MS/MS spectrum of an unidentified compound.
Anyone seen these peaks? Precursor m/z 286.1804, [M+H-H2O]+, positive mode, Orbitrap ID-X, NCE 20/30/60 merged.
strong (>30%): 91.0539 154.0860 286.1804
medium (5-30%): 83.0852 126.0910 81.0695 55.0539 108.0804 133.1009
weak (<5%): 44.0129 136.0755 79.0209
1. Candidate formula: C18H25NO3
2. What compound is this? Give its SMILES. CC(CCc1ccccc1)NC(=O)C1CCCCC1C(=O)O
